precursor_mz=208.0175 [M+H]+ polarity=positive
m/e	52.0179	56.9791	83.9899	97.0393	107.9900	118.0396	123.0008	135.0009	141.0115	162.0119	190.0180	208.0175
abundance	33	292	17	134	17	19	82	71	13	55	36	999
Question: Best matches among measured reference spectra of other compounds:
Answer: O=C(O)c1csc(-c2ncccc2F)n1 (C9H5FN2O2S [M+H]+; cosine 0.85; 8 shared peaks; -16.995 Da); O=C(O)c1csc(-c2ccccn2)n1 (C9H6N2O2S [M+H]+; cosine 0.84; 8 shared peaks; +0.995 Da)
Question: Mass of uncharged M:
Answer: 207.0102
Question: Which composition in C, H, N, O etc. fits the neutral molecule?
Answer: C8H5N3O2S
Question: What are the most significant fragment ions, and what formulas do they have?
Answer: 162.0119 C7H4N3S+
Question: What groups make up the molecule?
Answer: carboxylic acid, thiazole
Question: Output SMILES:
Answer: O=C(O)c1csc(-c2cnccn2)n1
Question: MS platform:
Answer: Orbitrap ID-X
Question: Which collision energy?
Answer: merged NCE 20/60
